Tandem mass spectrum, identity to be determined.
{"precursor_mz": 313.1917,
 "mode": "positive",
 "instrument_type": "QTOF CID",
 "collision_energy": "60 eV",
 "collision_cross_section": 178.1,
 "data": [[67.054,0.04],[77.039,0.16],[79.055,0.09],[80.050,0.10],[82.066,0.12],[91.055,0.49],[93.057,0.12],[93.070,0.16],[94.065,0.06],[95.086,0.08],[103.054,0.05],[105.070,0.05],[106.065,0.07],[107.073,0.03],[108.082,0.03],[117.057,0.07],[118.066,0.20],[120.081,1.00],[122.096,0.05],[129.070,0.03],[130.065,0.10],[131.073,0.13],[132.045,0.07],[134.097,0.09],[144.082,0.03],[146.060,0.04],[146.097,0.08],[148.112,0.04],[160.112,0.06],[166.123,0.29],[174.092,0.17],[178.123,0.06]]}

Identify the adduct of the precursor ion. [M+H]+
Formula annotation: C19H24N2O2
Deduced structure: Cc1ccc(N2CCC(N3CC4C5CCC(O5)C4C3)C2=O)cc1
Proposed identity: 1-(4-methylphenyl)-3-{10-oxa-4-azatricyclo[5.2.1.0,2,6]decan-4-yl}pyrrolidin-2-one
